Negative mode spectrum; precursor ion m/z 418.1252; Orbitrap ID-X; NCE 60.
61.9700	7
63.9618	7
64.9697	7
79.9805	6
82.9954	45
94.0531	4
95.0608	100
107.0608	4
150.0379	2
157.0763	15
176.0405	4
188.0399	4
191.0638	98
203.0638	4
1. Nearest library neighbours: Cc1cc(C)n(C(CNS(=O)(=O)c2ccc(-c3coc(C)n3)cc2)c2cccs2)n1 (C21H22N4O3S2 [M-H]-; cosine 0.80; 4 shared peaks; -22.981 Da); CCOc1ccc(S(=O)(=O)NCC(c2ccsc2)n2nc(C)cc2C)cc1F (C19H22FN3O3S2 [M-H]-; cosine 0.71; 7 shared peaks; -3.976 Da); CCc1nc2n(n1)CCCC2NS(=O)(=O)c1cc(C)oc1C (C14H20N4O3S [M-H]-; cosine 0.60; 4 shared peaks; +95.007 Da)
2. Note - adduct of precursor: [M-H]-
3. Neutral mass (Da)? 419.1337
4. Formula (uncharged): C20H25N3O3S2
5. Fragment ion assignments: 191.0638 C10H11N2S-, 95.0608 C5H7N2-, 82.9954 C4H3S-, 63.9618 O2S-, 61.9700 NOS-
6. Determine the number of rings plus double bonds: 10
7. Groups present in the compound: methoxy; sulfonamide; benzene ring; thiophene; pyrazole
8. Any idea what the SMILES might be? COc1ccc(CCS(=O)(=O)NCC(c2ccsc2)n2nc(C)cc2C)cc1
